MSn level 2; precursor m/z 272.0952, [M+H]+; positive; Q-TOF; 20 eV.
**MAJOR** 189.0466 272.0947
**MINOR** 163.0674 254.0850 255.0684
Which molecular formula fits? C13H10FN5O. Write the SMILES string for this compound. O=C(Nc1cn[nH]c1)c1c[nH]nc1-c1ccccc1F.
